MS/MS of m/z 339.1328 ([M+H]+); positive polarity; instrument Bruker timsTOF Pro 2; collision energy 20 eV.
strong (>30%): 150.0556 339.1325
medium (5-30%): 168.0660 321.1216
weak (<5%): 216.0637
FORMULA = C17H17F3N2O2
NEUTRAL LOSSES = H2O (water) to 321.1216
SMILES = O=C(Nc1ccc(CCC(F)(F)F)cc1)c1coc(C2CCC2)n1
